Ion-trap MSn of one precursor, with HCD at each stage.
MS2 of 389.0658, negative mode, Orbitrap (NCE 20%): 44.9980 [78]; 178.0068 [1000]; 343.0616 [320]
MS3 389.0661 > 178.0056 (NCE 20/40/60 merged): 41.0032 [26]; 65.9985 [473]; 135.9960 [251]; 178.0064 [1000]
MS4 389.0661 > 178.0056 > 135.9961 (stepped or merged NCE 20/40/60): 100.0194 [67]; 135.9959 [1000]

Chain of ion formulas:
C17H14ClN4O5- -(C8H9N3O4)-> C9H5ClNO- -(C2H2O)-> C7H3ClN-
How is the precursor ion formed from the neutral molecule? [M+HCOO]-. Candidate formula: C16H13ClN4O3. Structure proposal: Cn1nc(C(=O)NCc2cc(-c3ccc(Cl)cc3)on2)ccc1=O.
